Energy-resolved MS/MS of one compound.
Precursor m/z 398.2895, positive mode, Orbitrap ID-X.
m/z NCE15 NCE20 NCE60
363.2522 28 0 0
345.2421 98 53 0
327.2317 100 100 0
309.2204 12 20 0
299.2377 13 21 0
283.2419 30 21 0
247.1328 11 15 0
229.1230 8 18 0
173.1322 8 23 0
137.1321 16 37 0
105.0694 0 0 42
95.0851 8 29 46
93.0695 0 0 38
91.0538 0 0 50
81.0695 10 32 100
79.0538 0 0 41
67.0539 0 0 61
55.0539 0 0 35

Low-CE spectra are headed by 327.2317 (C22H31O2+); high-CE spectra are headed by 81.0695 (C6H9+).
Precursor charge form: [M+NH4]+
Q: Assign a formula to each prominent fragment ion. 363.2522 C22H35O4+; 345.2421 C22H33O3+; 327.2317 C22H31O2+; 309.2204 C22H29O+; 299.2377 C21H31O+; 283.2419 C21H31+; 247.1328 C15H19O3+; 173.1322 C13H17+
Which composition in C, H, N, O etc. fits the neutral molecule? C22H36O5
What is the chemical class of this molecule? Fatty Acyls / Fatty acids and conjugates
Output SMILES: CCCCC(C)CC(O)C=CC1C(O)CC(=O)C1CCCCC=CC(=O)O
Substance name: Limaprost
